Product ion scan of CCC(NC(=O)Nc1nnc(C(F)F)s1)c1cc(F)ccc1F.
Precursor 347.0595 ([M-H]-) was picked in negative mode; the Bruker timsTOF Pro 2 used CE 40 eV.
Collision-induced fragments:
>30%: [129.989; 149.994]
5-30%: [72.987; 81.976]
<5%: [74.971; 108.981]
Ion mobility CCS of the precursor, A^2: 177.4
